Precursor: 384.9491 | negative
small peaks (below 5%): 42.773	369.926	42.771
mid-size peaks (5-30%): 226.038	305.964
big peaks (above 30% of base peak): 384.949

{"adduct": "[M-H]-", "formula": "C13H11BrN2O5S", "groups": "methoxy, aniline nitrogen, nitro, sulfonamide, benzene ring, aryl bromide", "smiles": "COc1ccc(S(=O)(=O)Nc2ccc(Br)cc2)cc1[N+](=O)[O-]", "instrument": "Orbitrap ID-X", "collision_energy": "NCE 20%"}
